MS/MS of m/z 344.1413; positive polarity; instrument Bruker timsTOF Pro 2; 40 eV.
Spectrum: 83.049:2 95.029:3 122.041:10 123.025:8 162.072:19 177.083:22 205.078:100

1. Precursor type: [M+H]+
2. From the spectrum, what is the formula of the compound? C18H18FN3O3
3. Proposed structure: C#CCOC(C)C(=O)N1CC(C)(c2nnc(-c3cccc(F)c3)o2)C1
4. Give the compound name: 1-{3-[5-(3-fluorophenyl)-1,3,4-oxadiazol-2-yl]-3-methylazetidin-1-yl}-2-(prop-2-yn-1-yloxy)propan-1-one
